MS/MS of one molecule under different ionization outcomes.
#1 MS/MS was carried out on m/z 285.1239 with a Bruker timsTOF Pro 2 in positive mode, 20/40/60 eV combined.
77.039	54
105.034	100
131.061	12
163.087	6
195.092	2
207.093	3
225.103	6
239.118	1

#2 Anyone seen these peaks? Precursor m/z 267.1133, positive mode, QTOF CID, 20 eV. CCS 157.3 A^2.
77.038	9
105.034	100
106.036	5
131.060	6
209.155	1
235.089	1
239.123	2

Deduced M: 284.1166 from 285.1239 as [M+H]+; 284.1166 from 267.1133 as [M+H-H2O]+.
formula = C16H16N2O3
fragments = from the [M+H]+ precursor, 225.103 C14H13N2O+; 163.087 C9H11N2O+; 131.061 C8H7N2+; 105.034 C7H5O+; 77.039 C6H5+
smiles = COCC(=O)Nc1ccccc1NC(=O)c1ccccc1
